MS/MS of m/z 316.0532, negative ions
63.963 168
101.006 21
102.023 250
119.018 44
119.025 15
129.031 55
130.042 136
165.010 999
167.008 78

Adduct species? [M-H]-. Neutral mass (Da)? 317.0601. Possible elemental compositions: C12H16ClN3O3S (+1.2 ppm), C12H19Cl2F2NS (+6.8 ppm), C9H15F3N3O2PS (+9.5 ppm); 67 CHNOPSFCl formulas within 10 ppm. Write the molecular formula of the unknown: C12H16ClN3O3S. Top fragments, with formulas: 119.018 C4H7O2S-; 63.963 O2S-. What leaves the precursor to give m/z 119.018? C8H8ClN3O. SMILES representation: CCC(CS(=O)(=O)Nc1ccc(Cl)c2cn[nH]c12)OC. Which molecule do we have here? N-(4-chloro-1H-indazol-7-yl)-2-methoxybutane-1-sulfonamide. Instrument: Bruker timsTOF Pro 2. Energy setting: 60 eV. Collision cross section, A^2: 166.4.
